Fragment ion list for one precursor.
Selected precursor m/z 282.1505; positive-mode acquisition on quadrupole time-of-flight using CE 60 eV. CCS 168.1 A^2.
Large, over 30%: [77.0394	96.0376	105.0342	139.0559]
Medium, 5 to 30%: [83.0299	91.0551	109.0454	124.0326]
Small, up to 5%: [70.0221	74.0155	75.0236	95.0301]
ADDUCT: [M+H]+
NEUTRAL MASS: 281.1427
PRECURSOR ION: C15H21FNO3+
DIAGNOSTIC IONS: 109.0454 = fluorobenzyl
FORMULA: C15H20FNO3
RDBE: 6
GROUPS: amide, methoxy, benzene ring, aryl fluoride
SMILES: CC1OCCCC1C(=O)NCc1ccc(OC)c(F)c1
